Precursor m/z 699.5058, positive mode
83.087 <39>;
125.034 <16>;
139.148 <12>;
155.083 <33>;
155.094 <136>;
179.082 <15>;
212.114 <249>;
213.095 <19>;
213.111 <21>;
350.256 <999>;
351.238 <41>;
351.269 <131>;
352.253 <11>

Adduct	[2M+H]+
Formula	C18H31N5O2
Fragments	350.256 C18H32N5O2+; 212.114 C8H14N5O2+; 155.094 C6H11N4O+; 83.087 C6H11+
Smiles	CNC(=O)Cn1cc(NC(=O)CNC2CCCCC2C(C)(C)C)cn1
Instrument	Bruker timsTOF Pro 2
Collision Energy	stepped 20/40/60 eV
Ccs	272.2
